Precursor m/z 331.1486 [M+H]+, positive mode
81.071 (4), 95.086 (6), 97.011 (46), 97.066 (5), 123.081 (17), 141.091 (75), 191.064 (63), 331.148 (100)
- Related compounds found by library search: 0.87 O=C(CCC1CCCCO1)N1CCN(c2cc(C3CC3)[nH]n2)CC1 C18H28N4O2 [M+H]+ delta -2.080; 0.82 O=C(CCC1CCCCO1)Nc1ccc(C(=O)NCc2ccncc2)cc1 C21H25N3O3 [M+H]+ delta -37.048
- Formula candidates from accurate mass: C18H22N2O2S (+3.4 ppm), C8H20F2N8O2S (+4.6 ppm), C19H23O3P (+8.6 ppm); 57 CHNOPSFCl formulas within 10 ppm
- What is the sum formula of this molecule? C18H22N2O2S
- What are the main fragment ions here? 191.064 C10H11N2S+, 141.091 C8H13O2+, 97.011 C5H5S+
- Annotated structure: O=C(CCC1CCCCO1)N(Cc1ccsc1)c1cccnc1
- What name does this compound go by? 3-(oxan-2-yl)-N-(pyridin-3-yl)-N-[(thiophen-3-yl)methyl]propanamide
- MS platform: Bruker timsTOF Pro 2
- Collision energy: 20 eV
- CCS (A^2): 182.3
